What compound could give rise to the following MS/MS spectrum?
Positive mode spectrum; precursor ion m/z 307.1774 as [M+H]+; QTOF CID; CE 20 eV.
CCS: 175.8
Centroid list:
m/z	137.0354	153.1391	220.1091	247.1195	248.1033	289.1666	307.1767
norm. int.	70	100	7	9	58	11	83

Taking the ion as [M+H]+, the neutral mass is 307.1774 - 1.0073 = 306.1701 Da.
16 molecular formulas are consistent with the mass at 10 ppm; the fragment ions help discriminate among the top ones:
C13H27N2O4P -2.4 ppm, 73%
C15H22N4O3 +3.0 ppm, 100%
C10H23ClN8O +5.8 ppm, 100%
Coverage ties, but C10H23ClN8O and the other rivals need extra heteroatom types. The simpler C15H22N4O3 is right (+3.0 ppm; RDBE 7).
Formulas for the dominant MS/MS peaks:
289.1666 C15H21N4O2+, loss of water (H2O)
248.1033 C12H14N3O3+, loss of C3H9N
247.1195 C12H15N4O2+, loss of C3H8O
220.1091 C11H14N3O2+, loss of C4H9NO
153.1391 C9H17N2+, loss of C6H6N2O3
137.0354 C6H5N2O2+, loss of C9H18N2O
Putative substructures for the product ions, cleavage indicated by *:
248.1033 *C(=O)C1CCCN(C(=O)c2ccc(=O)n(C)n2)C1
220.1091 *C1CCCN(C(=O)c2ccc(=O)n(C)n2)C1
137.0354 *C(=O)c1ccc(=O)n(C)n1
What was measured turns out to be CCCNC(=O)C1CCCN(C(=O)c2ccc(=O)n(C)n2)C1, i.e. C15H22N4O3.
